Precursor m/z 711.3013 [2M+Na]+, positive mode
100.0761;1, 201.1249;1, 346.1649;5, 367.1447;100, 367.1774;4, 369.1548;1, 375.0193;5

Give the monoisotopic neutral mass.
344.1558
Top-ranked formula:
C19H24N2O2S
What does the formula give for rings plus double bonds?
9
Inferred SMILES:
NC(=O)CC1CCN(C(=O)CCCc2csc3ccccc23)CC1
Instrument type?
Bruker timsTOF Pro 2
Collision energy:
60 eV
CCS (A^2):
249.3
